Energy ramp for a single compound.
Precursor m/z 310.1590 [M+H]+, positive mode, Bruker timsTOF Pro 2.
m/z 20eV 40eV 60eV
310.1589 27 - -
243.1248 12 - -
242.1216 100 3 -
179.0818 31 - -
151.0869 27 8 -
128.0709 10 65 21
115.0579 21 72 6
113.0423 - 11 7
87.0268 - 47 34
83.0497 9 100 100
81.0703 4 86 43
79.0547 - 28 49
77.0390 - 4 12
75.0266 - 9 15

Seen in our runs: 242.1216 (C12H20NO2S+) tops the low-energy scan, 83.0497 (C5H7O+) tops the high-energy scan.
fragments	242.1216 C12H20NO2S+, 179.0818 C9H11N2O2+, 151.0869 C8H11N2O+, 128.0709 C6H10NO2+, 115.0579 C6H11S+, 113.0423 C6H9S+, 87.0268 C4H7S+, 83.0497 C5H7O+
formula	C15H23N3O2S
name	rac-(2R,3R)-N-{[1-(ethylsulfanyl)cyclopropyl]methyl}-3-[(1H-pyrazol-1-yl)methyl]oxolane-2-carboxamide
smiles	CCSC1(CNC(=O)C2OCCC2Cn2cccn2)CC1
